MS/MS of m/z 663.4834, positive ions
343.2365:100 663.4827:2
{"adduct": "[2M+Na]+", "formula": "C19H32N2O2", "fragments": "343.2365 C19H32N2NaO2+", "instrument": "Bruker timsTOF Pro 2", "collision_energy": "20/40/60 eV combined", "ccs": "258.8"}
